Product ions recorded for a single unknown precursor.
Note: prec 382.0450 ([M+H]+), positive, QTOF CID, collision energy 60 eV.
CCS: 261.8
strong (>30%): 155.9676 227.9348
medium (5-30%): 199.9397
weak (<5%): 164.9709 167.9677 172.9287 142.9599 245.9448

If [M+H]+ is correct, the neutral compound is 382.0450 - 1.0073 = 381.0377 Da.
We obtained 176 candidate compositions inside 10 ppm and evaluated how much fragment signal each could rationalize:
C16H16ClN3O2S2 +1.3 ppm, 100%
C12H17FN3O4PS2 -1.3 ppm, 100%
C13H17ClFN3O3S2 -1.7 ppm, 100%
Spectrum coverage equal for C16H16ClN3O2S2 and C12H17FN3O4PS2. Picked C16H16ClN3O2S2, +1.3 ppm, RDBE 10.
Diagnostic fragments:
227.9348 C8H3ClNOS2+, loss of C8H14N2O
199.9397 C7H3ClNS2+, loss of C9H14N2O2
164.9709 C7H3NS2+, loss of C9H14ClN2O2
Everything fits O=C(NC1CC1)C1CCCN1C(=O)c1csc(-c2ccc(Cl)s2)n1, a C16H16ClN3O2S2 molecule.
